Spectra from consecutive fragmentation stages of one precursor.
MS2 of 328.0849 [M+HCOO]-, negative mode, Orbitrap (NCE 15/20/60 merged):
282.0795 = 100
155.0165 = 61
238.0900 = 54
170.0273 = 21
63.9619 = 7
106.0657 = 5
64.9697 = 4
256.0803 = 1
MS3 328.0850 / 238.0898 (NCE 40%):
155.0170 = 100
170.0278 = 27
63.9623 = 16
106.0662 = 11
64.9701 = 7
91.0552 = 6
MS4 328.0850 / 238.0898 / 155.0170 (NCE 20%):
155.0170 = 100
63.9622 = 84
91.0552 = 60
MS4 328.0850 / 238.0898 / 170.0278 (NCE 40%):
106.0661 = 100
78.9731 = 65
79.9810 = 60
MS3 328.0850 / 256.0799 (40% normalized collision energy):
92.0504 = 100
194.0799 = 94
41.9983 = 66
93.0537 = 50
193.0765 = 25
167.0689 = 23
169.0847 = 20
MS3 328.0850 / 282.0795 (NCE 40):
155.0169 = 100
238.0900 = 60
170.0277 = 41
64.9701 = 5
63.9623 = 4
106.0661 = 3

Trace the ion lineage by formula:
C14H18NO6S-, minus C2H2O4 gives C12H16NO2S-, minus C5H9N gives C7H7O2S-
C14H18NO6S-, minus C2H2O4 gives C12H16NO2S-, minus C5H8 gives C7H8NO2S-
C14H18NO6S-, minus CH2O2 gives C13H16NO4S-
Anyone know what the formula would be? C13H17NO4S
Resolved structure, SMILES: Cc1ccc(S(=O)(=O)N2CCCC(C(=O)O)C2)cc1
